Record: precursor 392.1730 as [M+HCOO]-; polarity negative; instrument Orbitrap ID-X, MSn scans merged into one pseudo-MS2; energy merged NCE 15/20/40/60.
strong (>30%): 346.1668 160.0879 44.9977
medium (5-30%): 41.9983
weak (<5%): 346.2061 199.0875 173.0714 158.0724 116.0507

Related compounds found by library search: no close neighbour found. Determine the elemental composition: C20H21N5O. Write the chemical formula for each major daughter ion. 346.1668 C20H20N5O-, 160.0879 C9H10N3-, 41.9983 CNO-. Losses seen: CH2O2 (formic acid from the adduct) to 346.1668. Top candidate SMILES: Cc1cc2ncc(CCCNC(=O)Cn3ccc4ccccc43)cn2n1.
